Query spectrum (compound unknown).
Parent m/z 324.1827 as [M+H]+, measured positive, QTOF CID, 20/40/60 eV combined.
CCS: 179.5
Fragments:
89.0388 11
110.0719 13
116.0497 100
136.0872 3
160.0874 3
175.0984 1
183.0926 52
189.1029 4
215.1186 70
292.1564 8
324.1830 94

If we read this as [M+H]+, the neutral should be 324.1827 - 1.0073 = 323.1754 Da.
At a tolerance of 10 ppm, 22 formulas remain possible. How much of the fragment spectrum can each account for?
C15H22FN5O2 -1.0 ppm, 80%
C18H21N5O +2.5 ppm, 100%
C16H26N3O2P -2.6 ppm, 76%
C10H25N7O3S +4.5 ppm, 54%
C15H25N5OS -7.9 ppm, 77%
C18H21N5O accounts for the largest share of fragment intensity and is selected (+2.5 ppm, RDBE 11).
How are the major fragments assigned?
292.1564 C17H18N5+, loss of methanol (CH4O)
215.1186 C13H15N2O+, loss of C5H7N3
189.1029 C11H13N2O+, loss of C7H9N3
183.0926 C12H11N2+, loss of C6H11N3O
116.0497 C8H6N+, loss of C10H16N4O
110.0719 C5H8N3+, loss of C13H14N2O
89.0388 C7H5+, loss of C11H17N5O
Fragment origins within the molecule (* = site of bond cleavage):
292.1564 *C1CC(c2nc(C3CC3)n[nH]2)N(Cc2cccc(C#N)c2)C1
215.1186 *C1CC(OC)CN1Cc1cccc(C#N)c1
189.1029 *C(CN(*)Cc1cccc(C#N)c1)OC
183.0926 *C1CC(*)N(Cc2cccc(C#N)c2)C1
Thus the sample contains 3-{[(2S,4R)-2-(3-cyclopropyl-1H-1,2,4-triazol-5-yl)-4-methoxypyrrolidin-1-yl]methyl}benzonitrile (C18H21N5O), drawn as C1C(OC)CN(Cc2cccc(C#N)c2)C1c1nc(C2CC2)n[nH]1.
